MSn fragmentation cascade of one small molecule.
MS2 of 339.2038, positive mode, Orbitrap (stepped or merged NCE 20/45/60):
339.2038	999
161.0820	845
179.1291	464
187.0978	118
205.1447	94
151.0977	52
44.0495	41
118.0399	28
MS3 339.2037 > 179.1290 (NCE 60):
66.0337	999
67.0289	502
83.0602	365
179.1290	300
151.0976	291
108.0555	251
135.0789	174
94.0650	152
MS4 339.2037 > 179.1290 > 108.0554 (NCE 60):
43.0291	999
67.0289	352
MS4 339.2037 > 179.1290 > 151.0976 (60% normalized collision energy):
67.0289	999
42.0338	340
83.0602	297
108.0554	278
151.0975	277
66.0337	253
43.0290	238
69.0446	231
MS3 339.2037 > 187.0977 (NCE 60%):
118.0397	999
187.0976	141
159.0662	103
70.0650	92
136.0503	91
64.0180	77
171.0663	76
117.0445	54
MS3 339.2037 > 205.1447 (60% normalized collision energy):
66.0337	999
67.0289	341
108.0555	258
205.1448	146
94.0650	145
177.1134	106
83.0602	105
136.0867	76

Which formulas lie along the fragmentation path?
C17H23N8+ -(C8H8N4)-> C9H15N4+ -(C4H9N)-> C5H6N3+
C17H23N8+ -(C8H8N4)-> C9H15N4+ -(C2H4)-> C7H11N4+
C17H23N8+ -(C7H12N4)-> C10H11N4+
C17H23N8+ -(C6H6N4)-> C11H17N4+
adduct	[M+H]+
formula	C17H22N8
smiles	CCNc1cc(C)nc(N2CCN(c3ncnc4[nH]ccc34)CC2)n1
